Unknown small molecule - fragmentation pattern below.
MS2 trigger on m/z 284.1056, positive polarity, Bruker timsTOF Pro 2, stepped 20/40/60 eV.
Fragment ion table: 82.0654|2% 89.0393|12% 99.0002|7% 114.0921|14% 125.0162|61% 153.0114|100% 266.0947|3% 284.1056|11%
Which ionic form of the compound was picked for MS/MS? [M+H]+
MONOISOTOPIC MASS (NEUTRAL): 283.0975
Report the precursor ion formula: C14H19ClNO3+
Annotate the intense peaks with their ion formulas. 153.0114 C8H6ClO+; 125.0162 C7H6Cl+; 114.0921 C6H12NO+
Which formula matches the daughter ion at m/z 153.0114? C8H6ClO+
Precursor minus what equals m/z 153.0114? C6H13NO2
Is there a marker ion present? 125.0162 = chlorobenzyl
Composition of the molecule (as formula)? C14H18ClNO3
Rings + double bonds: 6
Substructure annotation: amide; alcohol; methoxy; benzene ring; pyrrolidine; aryl chloride
Can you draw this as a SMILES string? COC1CC(CO)N(C(=O)c2ccc(Cl)cc2C)C1
